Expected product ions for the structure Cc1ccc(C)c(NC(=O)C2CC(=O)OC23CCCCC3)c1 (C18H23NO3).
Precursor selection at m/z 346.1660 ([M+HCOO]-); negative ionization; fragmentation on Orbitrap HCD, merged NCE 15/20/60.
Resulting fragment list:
HIGH (over 30%): 202.0863 [C12H12NO2-], 300.1595 [C18H22NO3-], 174.0916 [C11H12NO-] | MID (5 to 30%): 120.0812 [C8H10N-], 156.0810 [C11H10N-] | LOW (up to 5%): 158.0966 [C11H12N-]
